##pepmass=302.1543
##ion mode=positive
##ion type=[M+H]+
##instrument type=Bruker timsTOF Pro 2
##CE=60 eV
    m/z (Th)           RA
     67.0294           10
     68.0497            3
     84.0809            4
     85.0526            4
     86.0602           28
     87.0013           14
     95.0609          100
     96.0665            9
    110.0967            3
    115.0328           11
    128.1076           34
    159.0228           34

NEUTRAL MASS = 301.1460
PRECURSOR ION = C13H24N3O3S+
FRAGMENTS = 128.1076 C7H14NO+; 115.0328 C4H7N2S+; 95.0609 C5H7N2+; 87.0013 C2H3N2S+; 86.0602 C4H8NO+
FORMULA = C13H23N3O3S
RDBE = 4
GROUPS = sulfonamide, morpholine, imidazole
SMILES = CCn1cnc(S(=O)(=O)N2CCOC(C(C)(C)C)C2)c1
NAME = 2-tert-butyl-4-[(1-ethyl-1H-imidazol-4-yl)sulfonyl]morpholine
